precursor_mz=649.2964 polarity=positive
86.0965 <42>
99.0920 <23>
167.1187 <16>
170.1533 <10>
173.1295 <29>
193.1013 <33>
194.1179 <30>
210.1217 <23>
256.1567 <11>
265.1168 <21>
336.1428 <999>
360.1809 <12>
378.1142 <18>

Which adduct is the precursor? [2M+Na]+. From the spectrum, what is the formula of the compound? C16H19N5O2. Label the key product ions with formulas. 336.1428 C16H19N5NaO2+; 86.0965 C5H12N+. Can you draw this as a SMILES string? Cc1ccc(CNC(=O)C2CC(O)CN2c2ccncn2)nc1. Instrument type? Bruker timsTOF Pro 2. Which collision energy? stepped 20/40/60 eV.
